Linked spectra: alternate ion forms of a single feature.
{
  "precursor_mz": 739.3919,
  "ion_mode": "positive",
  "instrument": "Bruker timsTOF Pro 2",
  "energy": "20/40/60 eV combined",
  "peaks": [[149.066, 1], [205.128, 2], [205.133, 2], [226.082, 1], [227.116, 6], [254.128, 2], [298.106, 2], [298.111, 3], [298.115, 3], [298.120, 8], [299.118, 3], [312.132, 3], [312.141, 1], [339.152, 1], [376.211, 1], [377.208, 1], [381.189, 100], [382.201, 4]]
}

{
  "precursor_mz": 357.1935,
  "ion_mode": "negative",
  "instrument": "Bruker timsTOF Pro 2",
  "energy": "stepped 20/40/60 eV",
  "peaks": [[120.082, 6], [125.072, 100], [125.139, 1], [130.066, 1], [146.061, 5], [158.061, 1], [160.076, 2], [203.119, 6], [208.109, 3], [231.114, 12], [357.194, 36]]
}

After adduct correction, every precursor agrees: 358.2013 from 739.3919 as [2M+Na]+, 358.2008 from 357.1935 as [M-H]-.
1. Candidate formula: C19H26N4O3
2. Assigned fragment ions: from the [M-H]- precursor, 231.114 C13H15N2O2-, 203.119 C12H15N2O-, 146.061 C9H8NO-, 125.072 C6H9N2O-, 120.082 C8H10N-
3. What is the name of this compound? 2-({[(2,3-dimethylphenyl)carbamoyl]methyl}(methyl)amino)-N-[3-(propan-2-yl)-1,2-oxazol-5-yl]acetamide
4. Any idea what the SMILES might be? Cc1cccc(NC(=O)CN(C)CC(=O)Nc2cc(C(C)C)no2)c1C
